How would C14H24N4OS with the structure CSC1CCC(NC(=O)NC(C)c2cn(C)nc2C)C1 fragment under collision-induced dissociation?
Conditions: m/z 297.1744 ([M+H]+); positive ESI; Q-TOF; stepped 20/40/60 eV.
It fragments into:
70.029 23 C3H4NO+
82.066 32 C5H8N+
97.076 277 C5H9N2+
123.092 999 C7H11N2+
127.087 127 C6H11N2O+
166.098 91 C8H12N3O+
297.175 34 C14H25N4OS+
Collision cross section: 181.9
